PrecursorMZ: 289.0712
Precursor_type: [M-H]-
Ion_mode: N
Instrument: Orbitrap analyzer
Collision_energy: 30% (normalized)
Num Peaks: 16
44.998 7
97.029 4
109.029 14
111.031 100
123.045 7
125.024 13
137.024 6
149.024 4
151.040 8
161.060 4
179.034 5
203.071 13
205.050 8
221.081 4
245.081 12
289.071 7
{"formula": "C15H14O6", "rdbe": "9", "class": "Phenylpropanoids and polyketides > Flavonoids > Flavans", "smiles": "Oc1cc(O)c2c(c1)OC(c1ccc(O)c(O)c1)C(O)C2", "name": "(+)-catechin", "reported_from": "Camellia sinensis, Vitis vinifera, Malus pumila and 507 more"}
